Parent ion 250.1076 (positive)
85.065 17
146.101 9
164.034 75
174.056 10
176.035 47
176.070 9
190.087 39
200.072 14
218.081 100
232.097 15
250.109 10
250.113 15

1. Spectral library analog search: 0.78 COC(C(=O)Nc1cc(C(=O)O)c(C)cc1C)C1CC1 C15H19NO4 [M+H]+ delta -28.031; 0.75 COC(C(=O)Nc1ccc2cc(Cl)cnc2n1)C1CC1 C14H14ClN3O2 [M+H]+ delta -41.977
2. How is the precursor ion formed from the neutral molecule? [M+H]+
3. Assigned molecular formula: C13H15NO4
4. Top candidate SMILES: COC(C(=O)Nc1cccc(C(=O)O)c1)C1CC1
5. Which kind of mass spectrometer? Bruker timsTOF Pro 2
6. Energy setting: 20 eV
7. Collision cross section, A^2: 158.2
